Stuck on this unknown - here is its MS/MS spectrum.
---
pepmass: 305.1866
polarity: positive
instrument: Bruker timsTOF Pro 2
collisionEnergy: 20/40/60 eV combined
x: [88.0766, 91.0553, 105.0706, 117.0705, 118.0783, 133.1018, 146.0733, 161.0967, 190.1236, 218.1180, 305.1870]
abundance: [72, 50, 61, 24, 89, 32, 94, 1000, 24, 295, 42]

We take [M+H-CH3OH]+, so the intact neutral weighs 305.1866 + 31.0189 = 336.2055 Da.
Searched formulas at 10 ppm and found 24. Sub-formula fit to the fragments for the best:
C18H28N2O4 +1.9 ppm, 93%
C12H29N6O3P +4.9 ppm, 32%
C11H25FN8O3 +6.5 ppm, 92%
C14H24N8O2 +9.9 ppm, 76%
Going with C18H28N2O4 here - most fragments fit it, +1.9 ppm off, RDBE 6.
Interpreting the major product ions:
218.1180 C13H16NO2+, loss of C4H9NO
161.0967 C11H13O+, loss of C6H12N2O2
146.0733 C10H10O+, loss of C7H15N2O2
118.0783 C9H10+, loss of C8H15N2O3
88.0766 C4H10NO+, loss of C13H15NO2
Solution: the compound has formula C18H28N2O4 and SMILES COC(OC)C(C)NC(=O)CNC(=O)c1ccc(C(C)(C)C)cc1.
